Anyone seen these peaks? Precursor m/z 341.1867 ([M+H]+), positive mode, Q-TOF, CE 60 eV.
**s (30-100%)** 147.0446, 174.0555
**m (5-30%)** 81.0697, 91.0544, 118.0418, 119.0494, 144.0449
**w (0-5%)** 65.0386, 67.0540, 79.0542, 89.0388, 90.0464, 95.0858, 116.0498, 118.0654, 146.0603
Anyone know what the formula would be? C20H24N2O3
Record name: 2-[2-(2-cyclopentylpyrrolidin-1-yl)-2-oxoethyl]-5-methyl-2,3-dihydro-1H-isoindole-1,3-dione
Which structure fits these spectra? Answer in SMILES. Cc1ccc2c(c1)C(=O)N(CC(=O)N1CCCC1C1CCCC1)C2=O
